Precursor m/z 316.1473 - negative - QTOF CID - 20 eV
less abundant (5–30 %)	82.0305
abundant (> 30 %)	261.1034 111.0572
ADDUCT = [M-H]-
FORMULA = C17H20FN3O2
SMILES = C#CCNC(=O)CNC(=O)NCC1(c2ccc(F)cc2)CCC1
